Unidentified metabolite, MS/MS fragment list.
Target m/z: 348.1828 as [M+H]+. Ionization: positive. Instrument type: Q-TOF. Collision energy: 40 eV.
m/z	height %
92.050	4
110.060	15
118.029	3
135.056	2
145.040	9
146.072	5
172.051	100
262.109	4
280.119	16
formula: C20H21N5O
smiles: O=C(Nc1cccc(NC2CCCC2)c1)c1ccc(-n2cncn2)cc1
